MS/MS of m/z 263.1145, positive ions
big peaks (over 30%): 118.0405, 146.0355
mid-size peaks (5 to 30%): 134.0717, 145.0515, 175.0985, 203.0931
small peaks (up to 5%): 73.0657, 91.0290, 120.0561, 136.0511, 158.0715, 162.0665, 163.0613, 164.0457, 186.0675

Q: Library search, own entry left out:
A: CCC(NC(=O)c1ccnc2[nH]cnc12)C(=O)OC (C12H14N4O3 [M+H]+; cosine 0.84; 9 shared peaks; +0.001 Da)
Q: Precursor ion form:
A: [M+H]+
Q: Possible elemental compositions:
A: C9H15FN4O4 (-1.9 ppm), C12H14N4O3 (+2.4 ppm), C10H19N2O4P (-3.9 ppm), C9H18ClF3N2O (+4.8 ppm), C7H14F4N4O2 (+7.4 ppm); 16 CHNOPSFCl formulas within 10 ppm
Q: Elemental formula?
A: C12H14N4O3
Q: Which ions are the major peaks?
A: 203.0931 C10H11N4O+; 175.0985 C9H11N4+; 146.0355 C7H4N3O+; 145.0515 C7H5N4+; 118.0405 C6H4N3+; 73.0657 C4H9O+
Q: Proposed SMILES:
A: COC(=O)C(C)(C)NC(=O)c1ccnc2[nH]cnc12
Q: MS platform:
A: Bruker timsTOF Pro 2
Q: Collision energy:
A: 40 eV
Q: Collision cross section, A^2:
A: 161.2
